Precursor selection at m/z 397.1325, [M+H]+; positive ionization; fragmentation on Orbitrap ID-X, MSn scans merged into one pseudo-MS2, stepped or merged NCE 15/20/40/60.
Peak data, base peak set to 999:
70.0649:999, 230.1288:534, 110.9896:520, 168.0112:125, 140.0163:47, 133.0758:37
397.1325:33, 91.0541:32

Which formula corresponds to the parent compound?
C20H20N4O3S
Substructures:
amide; benzene ring; pyrrolidine; thiophene
Suggested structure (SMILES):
N1(C(=O)CNC(=O)c2cccs2)CCCC1c1nc(-c2cccc(C)c2)no1
Name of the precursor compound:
N-(2-{2-[3-(3-METHYLPHENYL)-1,2,4-OXADIAZOL-5-YL]PYRROLIDIN-1-YL}-2-OXOETHYL)THIOPHENE-2-CARBOXAMIDE
